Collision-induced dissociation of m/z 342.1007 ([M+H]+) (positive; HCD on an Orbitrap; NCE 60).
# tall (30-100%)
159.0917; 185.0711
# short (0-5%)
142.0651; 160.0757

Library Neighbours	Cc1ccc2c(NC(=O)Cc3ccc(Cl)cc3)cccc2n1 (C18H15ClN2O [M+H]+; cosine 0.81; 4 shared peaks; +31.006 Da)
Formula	C18H16ClN3O2
Fragments	185.0711 C11H9N2O+; 159.0917 C10H11N2+
Smiles	COc1ccc(Cl)cc1NC(=O)Nc1cc(C)nc2ccccc12
